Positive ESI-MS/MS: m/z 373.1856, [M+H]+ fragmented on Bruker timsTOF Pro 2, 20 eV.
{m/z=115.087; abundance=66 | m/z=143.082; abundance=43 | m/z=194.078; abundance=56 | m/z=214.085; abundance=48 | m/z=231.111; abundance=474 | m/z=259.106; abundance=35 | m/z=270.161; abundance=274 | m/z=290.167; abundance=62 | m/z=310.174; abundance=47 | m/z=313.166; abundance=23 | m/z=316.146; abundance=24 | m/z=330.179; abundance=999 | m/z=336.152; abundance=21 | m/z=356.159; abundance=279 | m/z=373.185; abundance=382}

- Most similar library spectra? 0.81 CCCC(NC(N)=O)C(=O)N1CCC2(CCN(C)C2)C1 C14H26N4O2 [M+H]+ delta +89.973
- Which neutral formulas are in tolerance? C15H28F3N2O3P (-1.7 ppm), C17H23F3N4O2 (+2.7 ppm), C10H20F4N10O (+6.9 ppm); 73 CHNOPSFCl formulas within 10 ppm
- Neutral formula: C17H23F3N4O2
- Resolved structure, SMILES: CCCC(NC(N)=O)C(=O)NC1CCN(c2ccccc2C(F)(F)F)C1
